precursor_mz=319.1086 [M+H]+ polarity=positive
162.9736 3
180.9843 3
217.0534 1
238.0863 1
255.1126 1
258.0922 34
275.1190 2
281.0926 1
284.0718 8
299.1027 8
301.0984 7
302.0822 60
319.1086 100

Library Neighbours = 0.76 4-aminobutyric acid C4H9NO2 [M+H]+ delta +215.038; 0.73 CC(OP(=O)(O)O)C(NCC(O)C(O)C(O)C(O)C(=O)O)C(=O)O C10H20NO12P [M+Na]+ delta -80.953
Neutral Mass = 318.1016
Formula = C16H15FN2O4
Fragments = 302.0822 C16H13FNO4+; 299.1027 C16H15N2O4+; 258.0922 C15H13FNO2+
Class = Organoheterocyclic compounds > Quinolines and derivatives > Quinoline carboxylic acids
Name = Pazufloxacin
Smiles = CC1COc2c(C3(N)CC3)c(F)cc3c(=O)c(C(=O)O)cn1c23
Instrument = Orbitrap ID-X
Collision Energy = 20% (normalized)
